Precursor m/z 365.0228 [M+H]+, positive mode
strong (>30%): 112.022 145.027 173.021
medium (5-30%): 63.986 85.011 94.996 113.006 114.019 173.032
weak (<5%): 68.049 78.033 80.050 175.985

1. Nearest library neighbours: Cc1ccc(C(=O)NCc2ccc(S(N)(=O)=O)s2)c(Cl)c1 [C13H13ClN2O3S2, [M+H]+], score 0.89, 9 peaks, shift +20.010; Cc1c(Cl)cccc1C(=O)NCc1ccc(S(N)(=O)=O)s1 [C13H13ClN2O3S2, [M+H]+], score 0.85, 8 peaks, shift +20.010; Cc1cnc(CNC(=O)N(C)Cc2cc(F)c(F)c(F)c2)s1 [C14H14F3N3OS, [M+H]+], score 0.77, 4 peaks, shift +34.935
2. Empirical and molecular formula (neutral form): C13H11F3N2O3S2
3. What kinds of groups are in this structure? amide; sulfonamide; benzene ring; thiophene; trifluoromethyl
4. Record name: N-[(5-sulfamoylthiophen-2-yl)methyl]-3-(trifluoromethyl)benzamide
5. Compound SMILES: NS(=O)(=O)c1ccc(CNC(=O)c2cccc(C(F)(F)F)c2)s1
6. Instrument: Bruker timsTOF Pro 2
7. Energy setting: 60 eV
8. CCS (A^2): 184.9
